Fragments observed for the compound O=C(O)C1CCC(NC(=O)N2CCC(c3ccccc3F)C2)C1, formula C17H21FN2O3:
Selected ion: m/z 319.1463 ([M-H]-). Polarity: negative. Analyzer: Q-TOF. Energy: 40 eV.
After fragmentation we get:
82.030: 4 C4H4NO- / 110.061: 14 C6H8NO- / 111.045: 51 C6H7O2- / 128.071: 9 C6H10NO2- / 144.082: 3 C10H10N- / 154.051: 100 C7H8NO3- / 319.148: 4 C17H20FN2O3-
